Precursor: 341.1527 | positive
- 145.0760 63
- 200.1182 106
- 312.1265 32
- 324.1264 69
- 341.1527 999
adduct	[M+H]+
neutral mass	340.1455
formula	C19H21ClN4
smiles	C1(=NCc2cccc(Cl)c2)Nc2ccccc2NC12CCNCC2
name	Liproxstatin-1
instrument	Orbitrap ID-X
collision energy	NCE 20%
